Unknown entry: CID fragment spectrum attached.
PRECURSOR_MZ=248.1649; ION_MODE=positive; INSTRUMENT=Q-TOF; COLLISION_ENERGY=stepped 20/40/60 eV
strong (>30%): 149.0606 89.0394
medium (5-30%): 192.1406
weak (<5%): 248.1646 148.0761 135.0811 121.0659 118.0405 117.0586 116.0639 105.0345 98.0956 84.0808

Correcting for [M+H-H2O]+, the parent compound comes out at 248.1649 + 17.0033 = 265.1682 Da.
Only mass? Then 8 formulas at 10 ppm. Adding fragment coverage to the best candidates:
C15H23NO3 +1.5 ppm, 98%
C12H24FNO4 -2.8 ppm, 2%
C10H24ClN5O +4.7 ppm, 49%
C9H24N5O2P +5.4 ppm, 50%
C8H20FN7O2 +7.3 ppm, 50%
The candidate C15H23NO3 wins on explained fragment intensity; error +1.5 ppm, RDBE 5.
My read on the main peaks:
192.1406 C12H18NO+, loss of C3H4O
149.0606 C9H9O2+, loss of C6H13N
117.0586 C8H7N+, loss of C7H15O2
105.0345 C7H5O+, loss of C8H17NO; benzoyl
89.0394 C7H5+, loss of C8H17NO2
On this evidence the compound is N-ethyl-N-(2-hydroxy-2-methylpropyl)-4-(methoxymethyl)benzamide (C15H23NO3), SMILES CCN(CC(C)(C)O)C(=O)c1ccc(COC)cc1.
